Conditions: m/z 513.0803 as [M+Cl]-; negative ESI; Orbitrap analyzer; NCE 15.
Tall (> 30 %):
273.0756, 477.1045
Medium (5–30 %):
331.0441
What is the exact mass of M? 478.1111. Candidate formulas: C22H22O12 (-0.5 ppm), C19H25ClF5O4P (+2.1 ppm), C26H20ClFN2O4 (+2.8 ppm); 220 CHNOPSFCl formulas within 5 ppm. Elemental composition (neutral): C22H22O12.
